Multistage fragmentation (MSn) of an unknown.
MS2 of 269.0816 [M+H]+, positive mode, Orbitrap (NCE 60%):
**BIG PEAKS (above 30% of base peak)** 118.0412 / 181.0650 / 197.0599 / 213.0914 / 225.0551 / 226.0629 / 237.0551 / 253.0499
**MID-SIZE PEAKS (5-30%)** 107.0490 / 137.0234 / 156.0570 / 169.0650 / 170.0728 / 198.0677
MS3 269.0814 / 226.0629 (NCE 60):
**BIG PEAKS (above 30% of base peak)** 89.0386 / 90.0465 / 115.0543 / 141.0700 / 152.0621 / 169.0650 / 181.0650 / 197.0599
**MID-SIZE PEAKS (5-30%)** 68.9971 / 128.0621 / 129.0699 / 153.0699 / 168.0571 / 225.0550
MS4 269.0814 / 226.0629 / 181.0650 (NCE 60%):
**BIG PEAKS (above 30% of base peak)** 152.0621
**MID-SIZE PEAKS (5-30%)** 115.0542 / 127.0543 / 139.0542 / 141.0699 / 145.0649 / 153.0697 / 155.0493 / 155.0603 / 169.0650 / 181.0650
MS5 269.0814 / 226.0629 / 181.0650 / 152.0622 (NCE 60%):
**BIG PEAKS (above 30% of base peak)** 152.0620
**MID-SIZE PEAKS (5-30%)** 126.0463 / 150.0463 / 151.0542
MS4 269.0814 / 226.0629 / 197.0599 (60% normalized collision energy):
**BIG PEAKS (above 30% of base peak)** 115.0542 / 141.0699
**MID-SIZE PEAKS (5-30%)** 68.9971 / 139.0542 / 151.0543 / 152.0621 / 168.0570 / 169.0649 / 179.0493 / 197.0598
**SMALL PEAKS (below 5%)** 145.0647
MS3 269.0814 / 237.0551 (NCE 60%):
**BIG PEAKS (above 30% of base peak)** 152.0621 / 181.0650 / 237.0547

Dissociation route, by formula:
C16H13O4+, minus C2H3O gives C14H10O3+, minus CHO2 gives C13H9O+, minus CHO gives C12H8+
C16H13O4+, minus C2H3O gives C14H10O3+, minus CHO gives C13H9O2+
C16H13O4+, minus CH4O gives C15H9O3+
- Give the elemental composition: C16H12O4
- Molecule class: Isoflavonoids / O-methylated isoflavonoids
- From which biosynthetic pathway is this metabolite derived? Shikimates and Phenylpropanoids > Isoflavonoids > Isoflavones
- In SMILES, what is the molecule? COc1ccc(-c2coc3cc(O)ccc3c2=O)cc1
- Identified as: formononetin
